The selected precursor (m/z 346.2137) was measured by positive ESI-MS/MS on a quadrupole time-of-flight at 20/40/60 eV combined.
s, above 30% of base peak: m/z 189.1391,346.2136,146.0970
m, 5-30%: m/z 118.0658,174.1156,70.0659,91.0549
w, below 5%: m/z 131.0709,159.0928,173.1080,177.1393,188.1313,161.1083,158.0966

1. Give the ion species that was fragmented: [M+H]+
2. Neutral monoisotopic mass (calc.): 345.2052
3. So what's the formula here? C19H27N3O3
4. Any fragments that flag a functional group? 70.0659 = pyrrolinium (proline/pyrrolidine immonium)
5. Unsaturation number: 8
6. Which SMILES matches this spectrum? Cc1cccc(N2CCN(CCC(=O)N3CCCC3C(=O)O)CC2)c1
